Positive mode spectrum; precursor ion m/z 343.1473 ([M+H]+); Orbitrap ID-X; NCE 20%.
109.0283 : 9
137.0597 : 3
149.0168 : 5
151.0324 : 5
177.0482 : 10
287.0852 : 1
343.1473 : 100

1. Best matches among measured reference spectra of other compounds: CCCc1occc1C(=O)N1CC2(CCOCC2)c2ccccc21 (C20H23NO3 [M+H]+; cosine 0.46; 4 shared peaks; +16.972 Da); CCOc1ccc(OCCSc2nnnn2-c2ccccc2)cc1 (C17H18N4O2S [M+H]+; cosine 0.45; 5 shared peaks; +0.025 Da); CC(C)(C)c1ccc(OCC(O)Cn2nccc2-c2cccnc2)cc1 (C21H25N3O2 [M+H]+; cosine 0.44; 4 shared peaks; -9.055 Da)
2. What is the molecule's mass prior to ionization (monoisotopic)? 342.1402
3. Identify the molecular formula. C19H22N2O2S
4. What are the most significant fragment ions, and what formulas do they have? 177.0482 C9H9N2S+, 151.0324 C7H7N2S+, 149.0168 C7H5N2S+, 109.0283 C6H5O2+
5. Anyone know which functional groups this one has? thioether, benzene ring, imidazole
6. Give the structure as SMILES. CC(CC)Oc1ccc(OCCSc2nc3ccccc3[nH]2)cc1
